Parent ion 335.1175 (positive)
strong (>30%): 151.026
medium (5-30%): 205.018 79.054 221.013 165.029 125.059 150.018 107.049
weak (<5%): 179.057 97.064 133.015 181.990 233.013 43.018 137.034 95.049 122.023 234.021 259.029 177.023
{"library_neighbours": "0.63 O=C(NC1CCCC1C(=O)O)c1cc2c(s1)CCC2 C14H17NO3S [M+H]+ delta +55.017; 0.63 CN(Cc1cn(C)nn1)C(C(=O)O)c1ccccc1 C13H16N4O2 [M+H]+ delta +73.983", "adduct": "[M+H]+", "candidate_formulas": "C15H18N4O3S (+0.8 ppm), C15H16ClFN6 (-2.0 ppm), C9H21Cl2FN6O2 (+4.5 ppm), C11H17F2N6O2P (-4.9 ppm); 41 CHNOPSFCl formulas within 5 ppm", "formula": "C15H18N4O3S", "smiles": "CCOc1cc(-c2nn3cnnc3s2)cc(OCC)c1OCC", "instrument": "Orbitrap ID-X", "collision_energy": "NCE 60%"}
